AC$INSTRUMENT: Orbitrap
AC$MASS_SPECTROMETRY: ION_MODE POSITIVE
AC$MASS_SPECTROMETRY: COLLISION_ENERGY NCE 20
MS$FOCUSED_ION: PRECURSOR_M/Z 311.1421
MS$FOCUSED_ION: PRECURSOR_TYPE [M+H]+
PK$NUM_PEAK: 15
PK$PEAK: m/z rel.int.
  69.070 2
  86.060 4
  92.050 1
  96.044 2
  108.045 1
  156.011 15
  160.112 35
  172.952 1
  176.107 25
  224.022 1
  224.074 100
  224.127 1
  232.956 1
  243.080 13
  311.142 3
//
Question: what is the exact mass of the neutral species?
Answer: 310.1351
Question: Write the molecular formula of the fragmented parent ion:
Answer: C15H23N2O3S+
Question: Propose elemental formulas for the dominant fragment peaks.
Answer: 243.080 C10H15N2O3S+, 224.074 C11H14NO2S+, 160.112 C11H14N+, 156.011 C6H6NO2S+, 86.060 C4H8NO+
Question: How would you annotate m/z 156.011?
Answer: C6H6NO2S+
Question: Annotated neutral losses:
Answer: C4H9NO (morpholine) to 224.074
Question: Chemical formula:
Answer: C15H22N2O3S
Question: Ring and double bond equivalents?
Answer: 6
Question: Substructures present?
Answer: aniline nitrogen; sulfonamide; benzene ring; morpholine
Question: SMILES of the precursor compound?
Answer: O=S(=O)(c1ccc(NC2CCCC2)cc1)N1CCOCC1
